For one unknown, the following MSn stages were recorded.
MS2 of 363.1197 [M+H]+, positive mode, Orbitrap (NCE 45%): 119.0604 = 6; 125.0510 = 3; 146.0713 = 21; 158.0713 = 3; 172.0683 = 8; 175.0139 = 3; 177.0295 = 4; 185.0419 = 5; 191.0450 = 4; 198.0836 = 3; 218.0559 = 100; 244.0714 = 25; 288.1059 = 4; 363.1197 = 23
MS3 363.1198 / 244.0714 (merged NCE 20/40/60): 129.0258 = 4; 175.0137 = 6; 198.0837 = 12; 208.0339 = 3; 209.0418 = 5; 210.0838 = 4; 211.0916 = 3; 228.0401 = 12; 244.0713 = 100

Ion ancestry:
C16H17F2N6S+, minus C6H5N3 gives C10H12F2N3S+
Q: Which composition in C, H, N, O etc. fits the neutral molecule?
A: C16H16F2N6S
Q: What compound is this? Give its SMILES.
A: CSc1nc(C(F)F)cc(N2CCN(c3ccc(C#N)nc3)CC2)n1
